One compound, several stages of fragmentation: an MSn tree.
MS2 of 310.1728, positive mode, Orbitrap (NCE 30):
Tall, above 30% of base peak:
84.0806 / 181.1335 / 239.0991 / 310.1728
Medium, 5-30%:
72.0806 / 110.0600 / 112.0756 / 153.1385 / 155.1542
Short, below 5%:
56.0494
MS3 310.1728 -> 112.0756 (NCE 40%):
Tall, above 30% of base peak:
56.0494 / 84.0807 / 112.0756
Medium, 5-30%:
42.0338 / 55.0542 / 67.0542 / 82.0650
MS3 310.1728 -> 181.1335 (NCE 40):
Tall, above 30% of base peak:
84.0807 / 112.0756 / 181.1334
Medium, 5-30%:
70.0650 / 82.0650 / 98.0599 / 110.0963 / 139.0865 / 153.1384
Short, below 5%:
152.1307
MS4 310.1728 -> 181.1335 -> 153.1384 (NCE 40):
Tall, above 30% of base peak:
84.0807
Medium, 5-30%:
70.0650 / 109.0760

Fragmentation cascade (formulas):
C16H22F2N3O+ -(C10H12F2N2)-> C6H10NO+
C16H22F2N3O+ -(C6H5F2N)-> C10H17N2O+ -(CO)-> C9H17N2+
Question: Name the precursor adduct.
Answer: [M+H]+
Question: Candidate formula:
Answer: C16H21F2N3O
Question: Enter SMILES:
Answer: N1(C2CCCN(C(=O)Nc3cc(F)ccc3F)C2)CCCC1
